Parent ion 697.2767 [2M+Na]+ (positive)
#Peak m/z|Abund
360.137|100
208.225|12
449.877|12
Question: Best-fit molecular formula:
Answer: C18H24ClNO3
Question: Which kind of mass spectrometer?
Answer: Bruker timsTOF Pro 2
Question: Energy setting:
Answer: 60 eV
Question: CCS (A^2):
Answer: 276.5
